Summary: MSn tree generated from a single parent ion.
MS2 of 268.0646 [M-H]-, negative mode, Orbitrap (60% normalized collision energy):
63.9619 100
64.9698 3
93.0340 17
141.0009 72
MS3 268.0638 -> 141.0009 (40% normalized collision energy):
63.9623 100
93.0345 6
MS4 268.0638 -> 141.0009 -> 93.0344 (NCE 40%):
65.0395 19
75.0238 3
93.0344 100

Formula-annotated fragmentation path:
C12H14NO4S- -(C6H9NO2)-> C6H5O2S- -(OS)-> C6H5O-
Q: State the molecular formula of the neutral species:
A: C12H15NO4S
Q: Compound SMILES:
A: O=C(O)C1CCCCN1S(=O)(=O)c1ccccc1
